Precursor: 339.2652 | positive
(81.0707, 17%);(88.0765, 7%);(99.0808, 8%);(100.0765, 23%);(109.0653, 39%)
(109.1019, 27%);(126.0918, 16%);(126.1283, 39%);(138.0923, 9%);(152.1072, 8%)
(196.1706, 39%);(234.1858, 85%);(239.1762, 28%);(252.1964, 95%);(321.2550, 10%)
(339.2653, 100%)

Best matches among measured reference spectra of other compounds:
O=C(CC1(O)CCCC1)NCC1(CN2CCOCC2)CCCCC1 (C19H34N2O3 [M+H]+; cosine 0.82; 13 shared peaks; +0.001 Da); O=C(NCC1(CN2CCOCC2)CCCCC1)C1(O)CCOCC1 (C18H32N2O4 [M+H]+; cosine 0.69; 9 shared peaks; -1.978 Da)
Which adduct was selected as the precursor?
[M+H]+
Give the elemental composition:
C19H34N2O3
Fragment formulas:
252.1964 C15H26NO2+; 239.1762 C13H23N2O2+; 234.1858 C15H24NO+; 196.1706 C12H22NO+; 126.1283 C8H16N+; 109.1019 C8H13+; 109.0653 C7H9O+; 100.0765 C5H10NO+
What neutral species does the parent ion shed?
C4H9NO (morpholine) to 252.1964
Calculate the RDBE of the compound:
4
Structure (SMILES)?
C1CCCC(CNC(=O)C2(O)CCCCC2)(CN2CCOCC2)C1
Instrument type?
Bruker timsTOF Pro 2
Which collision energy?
40 eV
CCS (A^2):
182.7
